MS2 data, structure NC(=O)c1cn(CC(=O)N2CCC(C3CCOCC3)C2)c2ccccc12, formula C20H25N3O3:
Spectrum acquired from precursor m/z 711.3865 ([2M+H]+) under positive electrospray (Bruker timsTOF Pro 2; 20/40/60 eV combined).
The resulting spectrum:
Strong (>30%): 313.191 [C19H25N2O2+] 339.171 [C20H23N2O3+] 356.197 [C20H26N3O3+]
Medium (5-30%): 130.066 [C9H8N+]
Weak (<5%): 132.082 [C9H10N+]
